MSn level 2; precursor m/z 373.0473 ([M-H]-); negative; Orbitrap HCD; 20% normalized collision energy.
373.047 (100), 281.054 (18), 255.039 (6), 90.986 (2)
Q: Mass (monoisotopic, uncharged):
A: 374.0548
Q: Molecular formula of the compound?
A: C15H13F3N2O4S
Q: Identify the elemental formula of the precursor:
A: C15H12F3N2O4S-
Q: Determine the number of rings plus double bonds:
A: 9
Q: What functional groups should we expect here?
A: amide, sulfone, benzene ring, pyridine, trifluoromethyl
Q: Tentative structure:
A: O=C(c1cc2cccc(C(F)(F)F)c2[nH]c1=O)N1CCS(=O)(=O)CC1
